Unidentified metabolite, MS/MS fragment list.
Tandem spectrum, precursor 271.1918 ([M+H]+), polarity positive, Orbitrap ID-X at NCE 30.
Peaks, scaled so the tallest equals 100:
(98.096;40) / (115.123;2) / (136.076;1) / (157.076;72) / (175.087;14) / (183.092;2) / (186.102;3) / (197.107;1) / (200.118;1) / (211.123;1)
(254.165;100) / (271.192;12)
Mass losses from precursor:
H3N (ammonia) to 254.165
Empirical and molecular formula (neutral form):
C16H22N4
Q: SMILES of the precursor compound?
CC1CC(N)CCN1Cc1cc(-c2ccccc2)n[nH]1
